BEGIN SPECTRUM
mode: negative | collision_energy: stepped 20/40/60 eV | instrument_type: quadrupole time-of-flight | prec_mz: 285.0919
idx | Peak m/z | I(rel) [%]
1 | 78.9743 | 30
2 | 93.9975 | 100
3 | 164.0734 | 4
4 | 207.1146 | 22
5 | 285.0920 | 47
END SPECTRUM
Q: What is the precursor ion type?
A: [M-H]-
Q: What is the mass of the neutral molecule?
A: 286.0987
Q: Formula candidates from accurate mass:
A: C12H18N2O4S (+1.6 ppm), C15H17F3S (-3.9 ppm), C10H23O5PS (-4.2 ppm), C10H21ClFN2O2P (-7.5 ppm); 42 CHNOPSFCl formulas within 10 ppm
Q: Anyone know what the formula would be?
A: C12H18N2O4S
Q: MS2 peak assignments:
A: 207.1146 C11H15N2O2-, 93.9975 CH4NO2S-, 78.9743 HNO2S-
Q: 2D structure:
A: CS(=O)(=O)NCCNC(=O)c1ccc(COC)cc1
